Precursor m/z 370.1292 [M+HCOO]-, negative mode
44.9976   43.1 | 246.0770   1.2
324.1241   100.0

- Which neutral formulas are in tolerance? C17H21F2NOS (-0.6 ppm), C7H19F4N7OS (+0.6 ppm), C19H19NO4 (-1.3 ppm), C14H28ClNOS2 (+2.8 ppm), C12H25ClN3O3P (-3.7 ppm); 25 CHNOPSFCl formulas within 5 ppm
- Provide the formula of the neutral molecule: C19H19NO4
- Unsaturation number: 11
- What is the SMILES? O=C(NCC(O)(c1ccccc1)C1CC1)c1ccc2c(c1)OCO2
- MS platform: Orbitrap ID-X
- Energy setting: 15% (normalized)
